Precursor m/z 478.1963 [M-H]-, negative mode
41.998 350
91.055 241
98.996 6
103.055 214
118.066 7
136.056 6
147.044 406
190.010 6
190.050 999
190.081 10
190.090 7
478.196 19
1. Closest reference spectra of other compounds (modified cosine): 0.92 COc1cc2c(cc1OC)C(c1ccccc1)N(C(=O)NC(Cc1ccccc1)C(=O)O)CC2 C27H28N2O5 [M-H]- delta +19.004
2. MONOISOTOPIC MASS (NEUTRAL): 479.2020
3. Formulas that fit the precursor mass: C24H34ClF4NS (-0.2 ppm), C16H39Cl2N7OS2 (+0.3 ppm), C27H27F2N3O3 (+3.2 ppm), C22H28ClF2N7O (+5.0 ppm); 115 CHNOPSFCl formulas within 5 ppm
4. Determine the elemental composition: C27H27F2N3O3
5. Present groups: carboxylic acid, tertiary amine, urea, benzene ring, piperazine, aryl fluoride
6. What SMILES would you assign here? C1CN(C(=O)NC(Cc2ccccc2)C(=O)O)CCN1C(c1ccc(F)cc1)c1ccc(F)cc1
7. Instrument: Orbitrap ID-X, MSn scans merged into one pseudo-MS2
8. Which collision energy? NCE 20/30/40/60 merged
